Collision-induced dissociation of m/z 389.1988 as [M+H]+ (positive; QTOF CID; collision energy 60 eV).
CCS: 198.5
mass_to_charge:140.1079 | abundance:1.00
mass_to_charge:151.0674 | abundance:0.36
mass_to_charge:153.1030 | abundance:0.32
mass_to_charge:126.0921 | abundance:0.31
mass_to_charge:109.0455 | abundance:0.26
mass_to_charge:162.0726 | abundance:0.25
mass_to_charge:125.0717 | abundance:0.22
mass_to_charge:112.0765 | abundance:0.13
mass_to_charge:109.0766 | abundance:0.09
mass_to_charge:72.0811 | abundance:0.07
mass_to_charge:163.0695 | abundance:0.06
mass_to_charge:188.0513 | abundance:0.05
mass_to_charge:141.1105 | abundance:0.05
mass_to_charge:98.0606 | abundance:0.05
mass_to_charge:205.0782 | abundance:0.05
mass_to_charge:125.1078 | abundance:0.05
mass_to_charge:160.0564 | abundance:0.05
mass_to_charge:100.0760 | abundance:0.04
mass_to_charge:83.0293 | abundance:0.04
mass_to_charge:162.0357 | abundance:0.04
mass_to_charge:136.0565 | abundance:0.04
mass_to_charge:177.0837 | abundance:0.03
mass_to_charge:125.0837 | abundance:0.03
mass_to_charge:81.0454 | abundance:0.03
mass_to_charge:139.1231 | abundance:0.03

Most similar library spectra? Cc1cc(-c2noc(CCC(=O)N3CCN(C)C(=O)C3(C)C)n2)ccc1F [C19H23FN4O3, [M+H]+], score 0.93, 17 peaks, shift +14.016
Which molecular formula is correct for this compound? C20H25FN4O3
Exercise: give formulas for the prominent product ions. 151.0674 C8H8FN2+, 140.1079 C8H14NO+, 126.0921 C7H12NO+
What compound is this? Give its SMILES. CCN1CCN(C(=O)CCc2nc(-c3ccc(F)c(C)c3)no2)C(C)(C)C1=O
